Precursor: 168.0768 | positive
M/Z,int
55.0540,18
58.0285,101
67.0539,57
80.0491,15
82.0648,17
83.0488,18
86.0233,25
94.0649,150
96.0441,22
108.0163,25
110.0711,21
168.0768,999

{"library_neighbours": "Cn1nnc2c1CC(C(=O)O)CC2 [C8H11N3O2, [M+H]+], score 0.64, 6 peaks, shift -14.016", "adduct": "[M+H]+", "formula": "C7H9N3O2", "groups": "carboxylic acid", "smiles": "O=C(O)Cn1cc(C2CC2)nn1", "instrument": "Orbitrap ID-X", "collision_energy": "NCE 20%"}
